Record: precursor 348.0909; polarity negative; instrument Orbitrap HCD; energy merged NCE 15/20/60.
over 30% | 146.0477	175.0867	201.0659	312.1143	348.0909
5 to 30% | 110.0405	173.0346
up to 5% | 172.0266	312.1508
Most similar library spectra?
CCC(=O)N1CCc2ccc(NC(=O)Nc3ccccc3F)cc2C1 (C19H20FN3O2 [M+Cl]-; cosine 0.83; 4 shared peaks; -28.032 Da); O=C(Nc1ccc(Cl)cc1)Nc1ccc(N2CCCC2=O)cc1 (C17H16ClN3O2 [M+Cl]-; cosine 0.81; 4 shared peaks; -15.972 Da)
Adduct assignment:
[M+Cl]-
Candidate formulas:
C10H13F2N9O (+1.2 ppm), C12H25ClNO4P (+1.7 ppm), C17H16FN3O2 (-3.7 ppm), C8H18F2N7O2P (-4.0 ppm); 20 CHNOPSFCl formulas within 5 ppm
Determine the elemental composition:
C17H16FN3O2
DBE:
11
Q: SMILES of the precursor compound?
CCN1C(=O)Cc2cc(NC(=O)Nc3ccc(F)cc3)ccc21
